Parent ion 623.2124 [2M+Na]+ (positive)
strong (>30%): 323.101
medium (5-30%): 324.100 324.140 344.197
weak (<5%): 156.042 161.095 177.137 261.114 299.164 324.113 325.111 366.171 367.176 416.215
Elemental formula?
C16H16N2O4
Precursor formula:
C32H32N4NaO8+
Which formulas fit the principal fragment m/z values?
323.101 C16H16N2NaO4+; 156.042 C8H7NNaO+
Top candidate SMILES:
Cc1nc(C2CC2)oc1C(=O)Nc1cccc(CC(=O)O)c1
MS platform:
Bruker timsTOF Pro 2
Energy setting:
20/40/60 eV combined
